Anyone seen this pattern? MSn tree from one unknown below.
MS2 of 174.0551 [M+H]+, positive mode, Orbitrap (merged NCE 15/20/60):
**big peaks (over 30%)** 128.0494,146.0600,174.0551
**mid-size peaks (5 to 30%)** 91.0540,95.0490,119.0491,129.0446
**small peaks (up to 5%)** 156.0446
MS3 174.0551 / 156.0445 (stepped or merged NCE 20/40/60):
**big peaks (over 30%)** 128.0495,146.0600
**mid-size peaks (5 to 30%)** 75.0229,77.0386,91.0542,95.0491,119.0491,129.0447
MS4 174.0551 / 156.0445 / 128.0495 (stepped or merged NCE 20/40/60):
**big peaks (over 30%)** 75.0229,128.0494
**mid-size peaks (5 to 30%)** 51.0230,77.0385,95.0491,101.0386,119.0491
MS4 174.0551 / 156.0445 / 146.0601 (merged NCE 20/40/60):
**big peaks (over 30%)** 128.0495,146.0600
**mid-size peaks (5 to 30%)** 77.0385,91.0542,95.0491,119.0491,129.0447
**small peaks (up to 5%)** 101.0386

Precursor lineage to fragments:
C10H8NO2+, minus H2O gives C10H6NO+, minus CO gives C9H6N+
Formula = C10H7NO2
Smiles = O=C(O)c1ccc2ccccc2n1
Name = Quinoline-2-carboxylic acid
